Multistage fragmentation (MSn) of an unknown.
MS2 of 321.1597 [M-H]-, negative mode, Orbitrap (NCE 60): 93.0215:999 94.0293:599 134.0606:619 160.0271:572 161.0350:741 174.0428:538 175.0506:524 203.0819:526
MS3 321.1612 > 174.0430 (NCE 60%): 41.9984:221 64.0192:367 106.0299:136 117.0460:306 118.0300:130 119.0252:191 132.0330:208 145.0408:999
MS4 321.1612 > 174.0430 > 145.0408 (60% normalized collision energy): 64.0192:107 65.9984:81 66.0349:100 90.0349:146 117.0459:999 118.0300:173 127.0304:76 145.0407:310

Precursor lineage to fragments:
C20H21N2O2- -(C11H15)-> C9H6N2O2- -(CHO)-> C8H5N2O-
1. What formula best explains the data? C20H22N2O2
2. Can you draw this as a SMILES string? Cc1ccccc1C1CC(N(C(=O)c2cncc(O)c2)C2CC2)C1
3. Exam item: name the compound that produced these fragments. N-cyclopropyl-5-hydroxy-N-[3-(2-methylphenyl)cyclobutyl]pyridine-3-carboxamide
